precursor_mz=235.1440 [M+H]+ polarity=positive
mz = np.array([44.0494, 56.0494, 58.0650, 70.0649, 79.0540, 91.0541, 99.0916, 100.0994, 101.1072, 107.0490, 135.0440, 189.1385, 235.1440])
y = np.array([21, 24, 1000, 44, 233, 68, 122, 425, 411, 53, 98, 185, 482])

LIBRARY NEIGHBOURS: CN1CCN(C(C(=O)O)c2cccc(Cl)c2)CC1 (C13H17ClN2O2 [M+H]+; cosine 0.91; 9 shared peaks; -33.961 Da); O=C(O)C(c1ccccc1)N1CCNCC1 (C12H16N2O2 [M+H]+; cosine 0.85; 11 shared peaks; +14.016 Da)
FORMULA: C13H18N2O2
GROUPS: carboxylic acid; tertiary amine; benzene ring; piperazine
SMILES: C1CN(C)CCN1C(C(=O)O)c1ccccc1
NAME: 2-(4-methylpiperazin-1-yl)-2-phenylacetic acid
INSTRUMENT: Orbitrap ID-X
COLLISION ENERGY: NCE 20/30/60 merged
